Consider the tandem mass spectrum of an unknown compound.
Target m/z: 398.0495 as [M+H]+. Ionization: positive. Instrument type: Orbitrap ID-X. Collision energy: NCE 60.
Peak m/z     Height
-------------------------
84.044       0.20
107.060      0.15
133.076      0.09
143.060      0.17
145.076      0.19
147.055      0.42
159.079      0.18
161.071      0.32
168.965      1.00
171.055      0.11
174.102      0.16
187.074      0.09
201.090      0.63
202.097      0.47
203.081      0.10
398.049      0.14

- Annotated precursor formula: C19H17BrN3O2+
- Peak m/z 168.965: C7H6Br+
- Top-ranked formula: C19H16BrN3O2
- Elucidated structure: Cn1nc(-c2ccc(NC(=O)Cc3ccc(Br)cc3)cc2)ccc1=O
